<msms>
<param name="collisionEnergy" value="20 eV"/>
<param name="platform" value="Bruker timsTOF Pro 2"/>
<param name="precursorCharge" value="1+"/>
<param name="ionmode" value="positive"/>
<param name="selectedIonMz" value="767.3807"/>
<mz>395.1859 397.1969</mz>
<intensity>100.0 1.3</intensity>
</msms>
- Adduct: [2M+Na]+
- Elemental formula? C20H25FN4O2
